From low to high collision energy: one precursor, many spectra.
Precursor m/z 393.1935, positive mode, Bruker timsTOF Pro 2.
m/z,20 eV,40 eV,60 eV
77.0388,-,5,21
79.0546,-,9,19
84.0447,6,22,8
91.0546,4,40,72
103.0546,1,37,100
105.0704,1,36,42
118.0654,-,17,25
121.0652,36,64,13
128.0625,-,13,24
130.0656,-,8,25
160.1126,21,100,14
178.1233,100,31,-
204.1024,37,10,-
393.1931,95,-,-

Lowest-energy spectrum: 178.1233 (C11H16NO+) on top. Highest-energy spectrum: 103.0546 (C8H7+) on top.
{"adduct": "[M+H]+", "fragments": "204.1024 C12H14NO2+; 178.1233 C11H16NO+; 160.1126 C11H14N+; 130.0656 C9H8N+; 128.0625 C10H8+; 121.0652 C8H9O+; 118.0654 C8H8N+; 105.0704 C8H9+", "formula": "C22H24N4O3", "smiles": "CC1CN(C(=O)NCc2nc(Cc3ccccc3)no2)CC(c2ccccc2)O1"}
